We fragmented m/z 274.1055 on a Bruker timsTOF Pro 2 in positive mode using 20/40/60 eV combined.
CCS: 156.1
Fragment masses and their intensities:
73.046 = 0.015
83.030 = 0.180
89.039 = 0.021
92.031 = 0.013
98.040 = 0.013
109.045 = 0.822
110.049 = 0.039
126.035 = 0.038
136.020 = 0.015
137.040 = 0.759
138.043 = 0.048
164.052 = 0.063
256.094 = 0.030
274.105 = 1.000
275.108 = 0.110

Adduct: [M+H]+
Neutral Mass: 273.0977
Formula: C13H14F3NO2
Groups: amide; alcohol; benzene ring; pyrrolidine; aryl fluoride
Smiles: Cc1c(F)cccc1C(=O)N1CCC(O)(C(F)F)C1
